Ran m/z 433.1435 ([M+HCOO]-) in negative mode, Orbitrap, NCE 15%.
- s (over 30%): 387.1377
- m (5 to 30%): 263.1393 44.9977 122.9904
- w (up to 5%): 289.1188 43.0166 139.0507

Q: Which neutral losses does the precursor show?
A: CH2O2 (formic acid from the adduct) to 387.1377
Q: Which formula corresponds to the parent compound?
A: C20H24N2O4S
Q: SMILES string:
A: C(=O)(Cc1cccs1)N1CCCC1C(=O)NCC(O)c1ccc(OC)cc1
